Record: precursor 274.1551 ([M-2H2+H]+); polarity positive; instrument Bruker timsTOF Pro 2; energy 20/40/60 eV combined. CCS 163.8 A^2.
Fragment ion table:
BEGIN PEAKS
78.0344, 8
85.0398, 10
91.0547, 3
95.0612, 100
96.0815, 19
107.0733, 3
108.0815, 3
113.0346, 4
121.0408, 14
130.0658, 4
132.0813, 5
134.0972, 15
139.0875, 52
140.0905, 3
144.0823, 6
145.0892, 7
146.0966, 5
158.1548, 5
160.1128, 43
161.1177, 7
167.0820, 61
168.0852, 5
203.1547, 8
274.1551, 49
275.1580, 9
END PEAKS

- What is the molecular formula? C15H23N3O2
- Structure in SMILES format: CC(CO)(NC(=O)Nc1ccncc1)C1CCCCC1
- Exam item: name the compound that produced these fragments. 1-(2-cyclohexyl-1-hydroxypropan-2-yl)-3-(pyridin-4-yl)urea
